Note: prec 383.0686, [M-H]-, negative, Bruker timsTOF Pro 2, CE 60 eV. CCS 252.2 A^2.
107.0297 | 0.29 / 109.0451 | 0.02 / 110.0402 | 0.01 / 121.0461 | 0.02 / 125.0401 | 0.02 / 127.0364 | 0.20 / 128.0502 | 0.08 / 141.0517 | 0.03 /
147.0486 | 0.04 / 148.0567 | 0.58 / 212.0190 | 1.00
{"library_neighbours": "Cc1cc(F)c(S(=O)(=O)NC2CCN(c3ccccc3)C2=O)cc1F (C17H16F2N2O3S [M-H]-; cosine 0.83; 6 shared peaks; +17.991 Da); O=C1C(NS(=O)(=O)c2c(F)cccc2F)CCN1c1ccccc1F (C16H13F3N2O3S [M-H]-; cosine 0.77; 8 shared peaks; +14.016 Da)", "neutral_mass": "384.0755", "candidate_formulas": "C17H15F3N2O3S (+0.9 ppm), C15H17F5N2S2 (+1.4 ppm), C12H13F5N6OS (-8.6 ppm); 198 CHNOPSFCl formulas within 10 ppm", "formula": "C17H15F3N2O3S", "precursor_ion": "C17H14F3N2O3S-", "smiles": "Cc1cc(S(=O)(=O)NC2CCN(c3ccccc3F)C2=O)c(F)cc1F"}
